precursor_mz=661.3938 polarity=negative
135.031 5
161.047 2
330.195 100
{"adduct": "[2M-H]-", "formula": "C17H25N5O2", "fragments": "330.195 C17H24N5O2-, 135.031 C5H3N4O-", "groups": "amide", "smiles": "CC(NC(=O)CCCC1CCCCC1)c1nnc2c(=O)[nH]ccn12", "instrument": "Bruker timsTOF Pro 2", "collision_energy": "stepped 20/40/60 eV", "ccs": "263.7"}
